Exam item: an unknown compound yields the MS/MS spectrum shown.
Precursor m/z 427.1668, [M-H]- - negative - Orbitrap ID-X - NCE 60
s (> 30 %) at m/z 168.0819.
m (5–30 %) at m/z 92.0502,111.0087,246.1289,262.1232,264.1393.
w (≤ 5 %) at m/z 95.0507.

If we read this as [M-H]-, the neutral should be 427.1668 + 1.0073 = 428.1741 Da.
Candidate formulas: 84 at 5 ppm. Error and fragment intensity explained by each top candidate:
C26H24N2O4 +1.1 ppm, 100%
C23H25FN2O5 -1.6 ppm, 100%
C16H22F2N8O4 +2.0 ppm, 100%
Tie-break: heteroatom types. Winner C26H24N2O4 (+1.1 ppm, RDBE 16); runner-up C23H25FN2O5 needs more element kinds.
Assigned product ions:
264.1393 C18H18NO-, loss of C8H5NO3
262.1232 C18H16NO-, loss of C8H7NO3
246.1289 C18H16N-, loss of C8H7NO4
168.0819 C12H10N-, loss of C14H13NO4
111.0087 C5H3O3-, loss of C21H20N2O
95.0507 C6H7O-, loss of C20H16N2O3
92.0502 C6H6N-, loss of C20H17NO4
Formula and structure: C26H24N2O4; O=C(Nc1ccccc1)Nc1ccc(-c2ccc(C(=O)C3CCCC3C(=O)O)cc2)cc1
Chemical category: Organooxygen compounds / Carbonyl compounds
